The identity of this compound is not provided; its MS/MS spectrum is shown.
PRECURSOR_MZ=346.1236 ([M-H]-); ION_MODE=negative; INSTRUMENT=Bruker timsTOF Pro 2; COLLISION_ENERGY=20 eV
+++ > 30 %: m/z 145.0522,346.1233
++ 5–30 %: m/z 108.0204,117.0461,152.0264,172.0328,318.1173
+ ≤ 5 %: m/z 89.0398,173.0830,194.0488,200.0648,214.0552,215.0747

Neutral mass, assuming [M-H]-: 346.1236 + 1.0073 = 347.1309 Da.
Formula: C15H15F2N7O, +0.8 ppm, RDBE 11 (one of 71 candidates at 10 ppm).
Working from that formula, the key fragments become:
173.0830 C9H9N4-, loss of C6H5F2N3O
172.0328 C6H4F2N3O-, loss of C9H10N4
152.0264 C6H3FN3O-, loss of C9H11FN4
145.0522 C7H5N4-, loss of C8H9F2N3O
108.0204 C4H2N3O-, loss of C11H12F2N4
The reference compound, CC(C(=O)Nc1cnn(CC(F)F)c1)n1nnc(-c2ccccc2)n1, has the formula C15H15F2N7O.
